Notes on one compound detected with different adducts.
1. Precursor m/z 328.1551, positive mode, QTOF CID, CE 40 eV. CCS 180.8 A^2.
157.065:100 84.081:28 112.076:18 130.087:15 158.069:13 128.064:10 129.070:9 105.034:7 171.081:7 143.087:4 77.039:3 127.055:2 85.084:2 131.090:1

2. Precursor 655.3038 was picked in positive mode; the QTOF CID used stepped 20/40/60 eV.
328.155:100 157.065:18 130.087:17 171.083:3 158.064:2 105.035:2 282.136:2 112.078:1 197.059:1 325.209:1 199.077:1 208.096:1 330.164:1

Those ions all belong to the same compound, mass 327.1478 from 328.1551 as [M+H]+, 327.1483 from 655.3038 as [2M+H]+.
1. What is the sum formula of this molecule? C19H21NO4
2. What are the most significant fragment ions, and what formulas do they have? from the [M+H]+ precursor, 157.065 C11H9O+, 130.087 C6H12NO2+, 128.064 C10H8+, 112.076 C6H10NO+, 84.081 C5H10N+
3. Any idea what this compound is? 3-methyl-1-[3-(5-phenylfuran-2-yl)propanoyl]pyrrolidine-3-carboxylic acid
4. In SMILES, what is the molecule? CC1(C(=O)O)CCN(C(=O)CCc2ccc(-c3ccccc3)o2)C1
